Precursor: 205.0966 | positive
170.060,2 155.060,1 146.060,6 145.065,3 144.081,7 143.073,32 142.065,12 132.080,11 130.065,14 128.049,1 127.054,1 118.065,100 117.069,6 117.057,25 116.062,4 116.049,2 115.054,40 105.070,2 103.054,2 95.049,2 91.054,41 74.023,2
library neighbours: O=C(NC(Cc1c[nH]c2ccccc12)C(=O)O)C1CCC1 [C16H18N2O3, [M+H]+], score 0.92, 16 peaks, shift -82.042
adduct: [M+H]+
neutral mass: 204.0899
formula: C11H12N2O2
precursor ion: C11H13N2O2+
diagnostic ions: 130.065 = indolylmethyl (quinolinium)
class: Indolyl carboxylic acids and derivatives
smiles: NC(Cc1c[nH]c2ccccc12)C(=O)O
name: L-tryptophan
reported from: Atractylodes lancea, Solanum lycopersicum and others
instrument: Orbitrap ID-X
collision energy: NCE 60
